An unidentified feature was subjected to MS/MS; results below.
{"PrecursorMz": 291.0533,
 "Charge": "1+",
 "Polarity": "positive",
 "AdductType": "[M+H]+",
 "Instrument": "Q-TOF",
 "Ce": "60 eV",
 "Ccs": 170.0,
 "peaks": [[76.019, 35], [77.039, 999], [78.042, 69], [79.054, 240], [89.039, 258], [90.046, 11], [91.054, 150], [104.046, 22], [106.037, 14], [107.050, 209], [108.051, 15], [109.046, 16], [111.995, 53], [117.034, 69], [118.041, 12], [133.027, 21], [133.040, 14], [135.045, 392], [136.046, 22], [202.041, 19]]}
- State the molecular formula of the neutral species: C14H11ClN2O3
- Deduced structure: O=C(O)c1cccc(CNC(=O)c2ccc(Cl)cn2)c1
- Identify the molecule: 3-{[(5-chloropyridin-2-yl)formamido]methyl}benzoic acid
